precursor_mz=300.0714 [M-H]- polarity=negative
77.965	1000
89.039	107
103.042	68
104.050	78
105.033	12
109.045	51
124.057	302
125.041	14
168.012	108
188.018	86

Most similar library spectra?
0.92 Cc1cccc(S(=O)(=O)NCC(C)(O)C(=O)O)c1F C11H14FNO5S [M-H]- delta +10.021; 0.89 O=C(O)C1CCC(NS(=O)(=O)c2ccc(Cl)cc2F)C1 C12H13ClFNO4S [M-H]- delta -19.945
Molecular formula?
C13H16FNO4S
In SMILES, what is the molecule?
Cc1ccc(F)c(S(=O)(=O)NC2(CC(=O)O)CCC2)c1
Instrument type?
Bruker timsTOF Pro 2
Energy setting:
60 eV
CCS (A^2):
163.1
